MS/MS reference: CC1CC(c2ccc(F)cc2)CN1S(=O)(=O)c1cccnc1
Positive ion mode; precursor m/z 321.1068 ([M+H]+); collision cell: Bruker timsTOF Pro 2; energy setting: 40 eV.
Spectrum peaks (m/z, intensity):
>30% | 178.103
5-30% | 80.050, 95.038, 96.046, 135.061, 144.012, 146.053, 161.077
<5% | 79.043, 109.046, 137.067
CCS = 178.3
